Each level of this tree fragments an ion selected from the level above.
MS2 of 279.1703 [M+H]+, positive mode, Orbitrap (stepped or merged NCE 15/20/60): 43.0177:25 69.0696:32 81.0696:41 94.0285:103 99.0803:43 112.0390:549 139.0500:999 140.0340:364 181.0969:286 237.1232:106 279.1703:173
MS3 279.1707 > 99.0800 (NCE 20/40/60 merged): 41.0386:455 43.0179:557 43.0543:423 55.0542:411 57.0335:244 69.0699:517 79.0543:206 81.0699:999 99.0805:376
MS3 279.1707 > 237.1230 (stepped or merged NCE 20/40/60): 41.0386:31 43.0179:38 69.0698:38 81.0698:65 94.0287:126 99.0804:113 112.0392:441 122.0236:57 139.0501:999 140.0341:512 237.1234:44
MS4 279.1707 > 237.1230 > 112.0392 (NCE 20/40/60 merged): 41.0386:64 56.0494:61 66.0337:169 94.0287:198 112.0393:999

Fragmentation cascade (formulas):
C15H23N2O3+ -(C9H12N2O2)-> C6H11O+
C15H23N2O3+ -(C3H6)-> C12H17N2O3+ -(C7H11NO)-> C5H6NO2+
{"formula": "C15H22N2O3", "smiles": "CC(C)Oc1cccc(C(=O)NC2(C)CCOCC2)n1"}
